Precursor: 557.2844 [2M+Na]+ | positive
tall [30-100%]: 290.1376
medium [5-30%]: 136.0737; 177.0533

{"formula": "C14H21NO4", "precursor_ion": "C28H42N2NaO8+", "fragments": "136.0737 C6H11NNaO+", "smiles": "CCc1cc(C)c(C(=O)N(CC)CC(C)C(=O)O)o1", "name": "3-[N-ethyl-1-(5-ethyl-3-methylfuran-2-yl)formamido]-2-methylpropanoic acid", "instrument": "Bruker timsTOF Pro 2", "collision_energy": "20/40/60 eV combined", "ccs": "229.9"}
